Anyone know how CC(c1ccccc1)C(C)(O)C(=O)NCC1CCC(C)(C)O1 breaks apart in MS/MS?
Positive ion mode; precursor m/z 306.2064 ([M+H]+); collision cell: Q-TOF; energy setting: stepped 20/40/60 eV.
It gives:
306.2071:90 <C18H28NO3+>,
288.1966:63 <C18H26NO2+>,
270.1855:6 <C18H24NO+>,
156.1023:30 <C8H14NO2+>,
149.0965:42 <C10H13O+>,
140.1075:5 <C8H14NO+>,
133.1017:14 <C10H13+>,
131.0861:21 <C10H11+>,
130.1232:67 <C7H16NO+>,
112.1127:34 <C7H14N+>,
105.0703:6 <C8H9+>,
95.0861:100 <C7H11+>,
93.0705:7 <C7H9+>,
91.0549:41 <C7H7+>,
69.0706:5 <C5H9+>,
67.0550:8 <C5H7+>
CCS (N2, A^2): 175.8
